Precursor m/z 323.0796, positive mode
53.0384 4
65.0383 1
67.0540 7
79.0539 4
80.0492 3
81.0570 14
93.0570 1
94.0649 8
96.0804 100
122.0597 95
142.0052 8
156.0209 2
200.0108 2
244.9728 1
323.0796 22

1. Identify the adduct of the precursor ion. [M+H]+
2. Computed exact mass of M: 322.0720
3. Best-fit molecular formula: C15H15ClN2O4
4. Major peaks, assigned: 122.0597 C7H8NO+; 96.0804 C6H10N+; 81.0570 C5H7N+
5. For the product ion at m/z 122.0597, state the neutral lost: C8H8ClNO3
6. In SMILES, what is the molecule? Cc1cc(C(=O)Nc2ccc(OCC(=O)O)c(Cl)c2)c(C)[nH]1
7. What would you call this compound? 2-[2-chloro-4-(2,5-dimethyl-1H-pyrrole-3-amido)phenoxy]acetic acid
8. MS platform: Orbitrap ID-X
9. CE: stepped or merged NCE 20/30/60
